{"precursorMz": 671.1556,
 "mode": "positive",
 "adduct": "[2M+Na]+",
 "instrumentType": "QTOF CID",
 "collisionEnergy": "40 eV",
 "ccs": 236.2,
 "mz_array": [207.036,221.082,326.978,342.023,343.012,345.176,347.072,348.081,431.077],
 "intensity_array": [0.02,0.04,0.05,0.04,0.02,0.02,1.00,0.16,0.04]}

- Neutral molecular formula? C14H11F3N4O2
